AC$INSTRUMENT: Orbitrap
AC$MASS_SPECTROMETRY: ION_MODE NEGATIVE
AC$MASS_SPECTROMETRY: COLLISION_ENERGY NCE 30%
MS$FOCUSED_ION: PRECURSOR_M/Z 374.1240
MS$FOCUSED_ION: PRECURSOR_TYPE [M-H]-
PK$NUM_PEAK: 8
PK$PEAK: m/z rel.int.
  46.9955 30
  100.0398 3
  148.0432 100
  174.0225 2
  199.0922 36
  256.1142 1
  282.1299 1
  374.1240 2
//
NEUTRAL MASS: 375.1304
CANDIDATE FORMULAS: C20H22FNO3S (+2.2 ppm), C16H21N7S2 (+3.4 ppm), C12H27ClN3O6P (-3.5 ppm), C20H25NO2S2 (-3.7 ppm), C13H27Cl2N3O5 (-4.0 ppm); 51 CHNOPSFCl formulas within 5 ppm
FORMULA: C20H22FNO3S
PRECURSOR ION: C20H21FNO3S-
FRAGMENTS: 199.0922 C14H12F-, 148.0432 C5H10NO2S-, 46.9955 CH3S-
GROUPS: carboxylic acid; amide; thioether; benzene ring; aryl fluoride
NAME: Flurbiprofen L-methionine
SMILES: CSCCC(NC(=O)C(C)c1ccc(-c2ccccc2)c(F)c1)C(=O)O
